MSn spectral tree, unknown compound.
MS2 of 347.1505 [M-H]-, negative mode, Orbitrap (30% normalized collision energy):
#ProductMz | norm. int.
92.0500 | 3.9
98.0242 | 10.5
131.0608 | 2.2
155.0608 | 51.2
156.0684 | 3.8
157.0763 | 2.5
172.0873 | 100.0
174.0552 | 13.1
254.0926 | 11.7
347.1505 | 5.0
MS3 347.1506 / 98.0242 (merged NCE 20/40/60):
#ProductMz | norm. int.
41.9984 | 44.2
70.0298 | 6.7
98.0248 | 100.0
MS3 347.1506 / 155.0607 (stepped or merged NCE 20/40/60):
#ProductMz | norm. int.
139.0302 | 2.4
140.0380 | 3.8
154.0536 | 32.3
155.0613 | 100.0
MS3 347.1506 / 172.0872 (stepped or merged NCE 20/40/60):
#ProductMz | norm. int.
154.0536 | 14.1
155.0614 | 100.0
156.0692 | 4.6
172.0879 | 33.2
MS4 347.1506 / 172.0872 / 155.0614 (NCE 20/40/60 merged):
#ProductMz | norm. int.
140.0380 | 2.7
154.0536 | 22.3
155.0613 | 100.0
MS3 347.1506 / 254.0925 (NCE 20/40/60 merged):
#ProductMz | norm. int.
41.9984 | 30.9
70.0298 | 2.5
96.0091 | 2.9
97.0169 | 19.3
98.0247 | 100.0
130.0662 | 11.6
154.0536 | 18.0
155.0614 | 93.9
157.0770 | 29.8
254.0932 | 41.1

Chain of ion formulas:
C20H19N4O2-, minus C16H15N3 gives C4H4NO2-
C20H19N4O2-, minus C10H12N2O2 gives C10H7N2-
C20H19N4O2-, minus C10H9NO2 gives C10H10N3-, minus H3N gives C10H7N2-
C20H19N4O2-, minus C6H7N gives C14H12N3O2-
- Which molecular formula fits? C20H20N4O2
- Proposed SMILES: Cc1[nH]c2ccccc2c1C=NNC(=O)CCC(=O)Nc1ccccc1
